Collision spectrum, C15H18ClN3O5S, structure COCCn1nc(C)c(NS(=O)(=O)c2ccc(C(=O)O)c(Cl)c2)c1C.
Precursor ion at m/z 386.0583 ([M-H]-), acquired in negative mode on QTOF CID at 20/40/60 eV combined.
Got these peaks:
+++ (30-100%): 306.093 [C14H16N3O3S-]
++ (5-30%): 138.986 [C6H3O2S-]; 342.070 [C14H17ClN3O3S-]
+ (0-5%): 75.023 [C6H3-]; 94.996; 174.963 [C6H4ClO2S-]
